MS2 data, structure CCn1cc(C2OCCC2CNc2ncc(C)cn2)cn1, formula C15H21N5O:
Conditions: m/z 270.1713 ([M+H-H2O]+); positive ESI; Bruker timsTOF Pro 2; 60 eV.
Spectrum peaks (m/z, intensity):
up to 5% | 77.039	93.058 [C6H7N+]	105.046 [C6H5N2+]	109.077 [C6H9N2+]	123.092 [C7H11N2+]	134.072 [C7H8N3+]	147.092 [C9H11N2+]	148.089 [C8H10N3+]
5 to 30% | 94.066 [C6H8N+]	95.062 [C5H7N2+]	104.050 [C7H6N+]	119.061 [C7H7N2+]	131.061 [C8H7N2+]	150.103 [C8H12N3+]
over 30% | 78.035 [C5H4N+]	80.051 [C5H6N+]	107.061 [C6H7N2+]	121.077 [C7H9N2+]
